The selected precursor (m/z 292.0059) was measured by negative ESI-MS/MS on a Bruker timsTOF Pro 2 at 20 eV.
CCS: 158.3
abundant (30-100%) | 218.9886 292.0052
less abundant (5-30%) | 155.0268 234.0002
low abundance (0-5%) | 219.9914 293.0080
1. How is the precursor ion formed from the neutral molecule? [M-H]-
2. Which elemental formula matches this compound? C10H12ClNO5S
3. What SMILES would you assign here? COCc1cc(Cl)cc(S(=O)(=O)NCC(=O)O)c1
